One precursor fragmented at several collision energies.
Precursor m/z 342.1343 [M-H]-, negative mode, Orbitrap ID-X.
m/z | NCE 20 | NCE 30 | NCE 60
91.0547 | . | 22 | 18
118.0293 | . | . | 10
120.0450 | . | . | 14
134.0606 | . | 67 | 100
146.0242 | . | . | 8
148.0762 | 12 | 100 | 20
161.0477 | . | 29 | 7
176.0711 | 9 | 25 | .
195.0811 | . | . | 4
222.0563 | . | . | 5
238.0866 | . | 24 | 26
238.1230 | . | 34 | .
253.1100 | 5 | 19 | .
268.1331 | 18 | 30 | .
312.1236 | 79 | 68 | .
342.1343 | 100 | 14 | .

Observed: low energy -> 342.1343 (C19H20NO5-) base peak; high energy -> 134.0606 (C8H8NO-) base peak.
1. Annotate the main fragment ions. 312.1236 C18H18NO4-; 268.1331 C17H18NO2-; 238.1230 C16H16NO-; 176.0711 C10H10NO2-; 161.0477 C9H7NO2-; 148.0762 C9H10NO-; 134.0606 C8H8NO-; 91.0547 C7H7-
2. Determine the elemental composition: C19H21NO5
3. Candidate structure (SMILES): COc1ccc(C(CO)N(C)C(=O)c2cc(C(=O)O)ccc2C)cc1
